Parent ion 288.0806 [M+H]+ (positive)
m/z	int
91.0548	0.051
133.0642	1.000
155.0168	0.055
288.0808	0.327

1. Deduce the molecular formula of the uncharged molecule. C14H13N3O2S
2. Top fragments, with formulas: 155.0168 C7H7O2S+, 91.0548 C7H7+
3. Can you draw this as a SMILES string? Cc1ccccc1S(=O)(=O)Nc1nc2ccccc2[nH]1
4. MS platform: Bruker timsTOF Pro 2
5. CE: 20 eV
6. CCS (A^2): 160.4
